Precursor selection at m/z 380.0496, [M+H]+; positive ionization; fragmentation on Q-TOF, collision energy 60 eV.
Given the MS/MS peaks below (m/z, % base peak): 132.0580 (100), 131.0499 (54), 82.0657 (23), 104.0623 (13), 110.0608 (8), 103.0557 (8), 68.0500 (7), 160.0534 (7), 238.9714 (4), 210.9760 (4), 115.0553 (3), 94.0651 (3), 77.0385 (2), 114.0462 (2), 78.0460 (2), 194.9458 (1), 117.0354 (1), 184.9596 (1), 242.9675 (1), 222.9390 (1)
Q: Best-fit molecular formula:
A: C17H18BrNO4
Q: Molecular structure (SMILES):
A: C=CCc1c(C(=O)OC)ccc(Br)c1OCc1c(C)noc1C
